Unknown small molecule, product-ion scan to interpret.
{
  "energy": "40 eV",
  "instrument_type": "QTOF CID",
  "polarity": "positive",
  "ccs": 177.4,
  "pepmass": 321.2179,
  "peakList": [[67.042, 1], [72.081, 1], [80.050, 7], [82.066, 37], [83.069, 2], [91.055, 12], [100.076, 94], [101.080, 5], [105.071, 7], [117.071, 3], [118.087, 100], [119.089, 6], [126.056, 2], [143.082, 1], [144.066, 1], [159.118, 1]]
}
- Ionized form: [M+H]+
- If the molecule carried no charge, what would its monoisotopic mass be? 320.2100
- Elemental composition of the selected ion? C18H29N2O3+
- Peak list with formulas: 118.087 C5H12NO2+; 105.071 C8H9+; 100.076 C5H10NO+; 91.055 C7H7+; 82.066 C5H8N+
- formula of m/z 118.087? C5H12NO2+
- Precursor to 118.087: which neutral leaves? C13H17NO
- Identify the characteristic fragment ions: 91.055 = benzyl/tropylium
- Formula: C18H28N2O3
- Count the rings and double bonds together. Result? 6
- Can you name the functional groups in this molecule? alcohol, urea, benzene ring, pyrrolidine
- Propose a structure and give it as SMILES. CC(C)C(CNC(=O)N1CC(O)CC1CO)Cc1ccccc1
